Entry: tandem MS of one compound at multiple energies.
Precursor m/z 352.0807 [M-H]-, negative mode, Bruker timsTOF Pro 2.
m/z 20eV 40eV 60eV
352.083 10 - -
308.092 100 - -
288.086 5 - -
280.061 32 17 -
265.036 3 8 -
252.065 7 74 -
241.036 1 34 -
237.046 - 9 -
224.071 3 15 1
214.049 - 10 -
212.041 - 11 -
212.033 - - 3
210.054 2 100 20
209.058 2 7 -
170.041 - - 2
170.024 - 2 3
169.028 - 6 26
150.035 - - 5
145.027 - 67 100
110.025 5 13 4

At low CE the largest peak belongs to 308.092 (C16H13F3NO2-); by high CE, 145.027 (C7H4F3-) is largest.
FRAGMENTS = 308.092 C16H13F3NO2-, 252.065 C13H9F3NO-, 224.071 C14H10NO2-, 210.054 C11H7F3N-, 169.028 C9H4F3-, 145.027 C7H4F3-, 110.025 C5H4NO2-
FORMULA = C17H14F3NO4
SMILES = O=C(O)c1coc(C(=O)NC2(c3cccc(C(F)(F)F)c3)CCC2)c1
